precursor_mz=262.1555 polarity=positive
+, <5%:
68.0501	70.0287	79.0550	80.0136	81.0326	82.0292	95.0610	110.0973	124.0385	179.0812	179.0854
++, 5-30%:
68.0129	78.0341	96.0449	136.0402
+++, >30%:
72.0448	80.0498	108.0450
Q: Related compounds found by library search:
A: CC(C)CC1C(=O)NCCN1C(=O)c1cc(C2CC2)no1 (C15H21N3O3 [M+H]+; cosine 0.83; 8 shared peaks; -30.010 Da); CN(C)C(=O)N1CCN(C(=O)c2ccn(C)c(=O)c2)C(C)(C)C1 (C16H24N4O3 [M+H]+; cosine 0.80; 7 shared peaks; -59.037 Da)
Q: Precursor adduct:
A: [M+H]+
Q: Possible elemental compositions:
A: C14H19N3O2 (+1.9 ppm), C12H24NO3P (-4.4 ppm), C13H24ClNO2 (-5.1 ppm), C9H20ClN7 (+5.2 ppm); 8 CHNOPSFCl formulas within 10 ppm
Q: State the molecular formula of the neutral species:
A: C14H19N3O2
Q: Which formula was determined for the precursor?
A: C14H20N3O2+
Q: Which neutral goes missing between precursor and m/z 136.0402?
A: C7H14N2
Q: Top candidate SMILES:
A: O=C(NCCN1CC=CCC1)c1cc(C2CC2)no1
Q: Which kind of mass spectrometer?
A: Bruker timsTOF Pro 2
Q: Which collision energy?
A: 60 eV
Q: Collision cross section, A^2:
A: 165.2
